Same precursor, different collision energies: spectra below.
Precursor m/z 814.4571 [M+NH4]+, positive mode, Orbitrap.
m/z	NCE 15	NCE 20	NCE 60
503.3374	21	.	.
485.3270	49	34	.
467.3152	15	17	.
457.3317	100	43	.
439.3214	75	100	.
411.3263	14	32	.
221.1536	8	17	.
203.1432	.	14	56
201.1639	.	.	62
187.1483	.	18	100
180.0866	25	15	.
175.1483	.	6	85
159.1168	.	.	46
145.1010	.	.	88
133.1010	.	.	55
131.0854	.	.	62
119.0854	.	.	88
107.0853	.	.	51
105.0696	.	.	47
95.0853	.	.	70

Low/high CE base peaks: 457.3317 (C29H45O4+) / 187.1483 (C14H19+).
- Molecular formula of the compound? C41H64O15
- Classification: Terpene glycosides
- Best-matching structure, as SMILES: CC1(C)CCC2(C(=O)OC3OC(CO)C(O)C(O)C3O)C(O)CC3(C)C(=CCC4C5(C)CCC(OC6OCC(O)C(O)C6O)C(C)(C(=O)O)C5CCC43C)C2C1
- Putative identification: Dianchinenoside B
- What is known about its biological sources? Dianthus chinensis, Dianthus versicolor
